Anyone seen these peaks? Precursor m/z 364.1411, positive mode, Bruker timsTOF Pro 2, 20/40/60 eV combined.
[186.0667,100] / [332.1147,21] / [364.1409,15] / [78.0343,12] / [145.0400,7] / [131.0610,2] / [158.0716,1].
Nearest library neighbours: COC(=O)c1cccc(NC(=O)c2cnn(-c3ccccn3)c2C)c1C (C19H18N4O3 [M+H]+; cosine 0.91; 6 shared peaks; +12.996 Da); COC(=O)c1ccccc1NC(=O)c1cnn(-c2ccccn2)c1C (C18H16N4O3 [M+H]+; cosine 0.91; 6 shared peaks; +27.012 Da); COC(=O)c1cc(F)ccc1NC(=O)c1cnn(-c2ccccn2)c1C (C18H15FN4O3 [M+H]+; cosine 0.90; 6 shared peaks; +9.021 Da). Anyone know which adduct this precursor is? [M+H]+. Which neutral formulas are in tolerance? C13H23Cl2N7O (-0.8 ppm), C11H19ClFN9O2 (+1.1 ppm), C19H17N5O3 (+1.9 ppm), C11H27ClN3O6P (+3.4 ppm), C14H26ClN5S2 (+5.5 ppm); 86 CHNOPSFCl formulas within 10 ppm. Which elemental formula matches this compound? C19H17N5O3. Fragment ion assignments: 332.1147 C18H14N5O2+; 186.0667 C10H8N3O+; 78.0343 C5H4N+. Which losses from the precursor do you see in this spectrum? CH4O (methanol) to 332.1147. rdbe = 14. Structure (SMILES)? COCc1nc2cc(NC(=O)c3cnn(-c4ccccn4)c3C)ccc2o1.
